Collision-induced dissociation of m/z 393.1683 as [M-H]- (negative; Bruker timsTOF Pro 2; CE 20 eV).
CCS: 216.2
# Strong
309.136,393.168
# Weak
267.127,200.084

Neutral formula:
C20H22N6O3
In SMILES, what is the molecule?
COc1ccc(-c2nccc(N3CCC(NC(C)=O)(c4nc(C)no4)C3)n2)cc1
